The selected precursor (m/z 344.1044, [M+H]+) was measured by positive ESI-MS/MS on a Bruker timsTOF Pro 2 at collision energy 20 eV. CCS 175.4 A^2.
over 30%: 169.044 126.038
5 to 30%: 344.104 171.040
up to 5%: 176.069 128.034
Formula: C15H16F3N3OS
Smiles: Cc1nc(CNC(=O)N(C)Cc2cc(F)c(F)c(F)c2)c(C)s1
Name: 3-[(2,5-dimethyl-1,3-thiazol-4-yl)methyl]-1-methyl-1-[(3,4,5-trifluorophenyl)methyl]urea
